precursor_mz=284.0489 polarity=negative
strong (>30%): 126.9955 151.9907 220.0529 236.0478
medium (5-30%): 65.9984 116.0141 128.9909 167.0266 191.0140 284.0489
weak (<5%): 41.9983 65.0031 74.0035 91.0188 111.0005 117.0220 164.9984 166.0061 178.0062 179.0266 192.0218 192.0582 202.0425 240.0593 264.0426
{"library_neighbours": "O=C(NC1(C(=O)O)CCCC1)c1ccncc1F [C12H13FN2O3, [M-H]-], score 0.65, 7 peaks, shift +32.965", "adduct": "[M-H]-", "candidate_formulas": "C16H12ClNO2 (+1.8 ppm), C13H13ClFNO3 (-2.2 ppm), C8H10F3N3O5 (-3.8 ppm); 21 CHNOPSFCl formulas within 5 ppm", "formula": "C13H13ClFNO3", "fragments": "236.0478 C12H11ClNO2-; 220.0529 C12H11ClNO-; 151.9907 C7H3ClNO-; 116.0141 C7H2NO-; 65.9984 C3NO-", "smiles": "O=C(NC1(C(=O)O)CCCC1)c1cc(Cl)ccc1F", "instrument": "Orbitrap ID-X, MSn scans merged into one pseudo-MS2", "collision_energy": "NCE 20/30/40/60 merged"}
